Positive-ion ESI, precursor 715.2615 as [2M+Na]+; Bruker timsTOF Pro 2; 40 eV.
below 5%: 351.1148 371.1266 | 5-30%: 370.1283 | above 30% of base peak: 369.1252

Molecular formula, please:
C18H22N2O3S
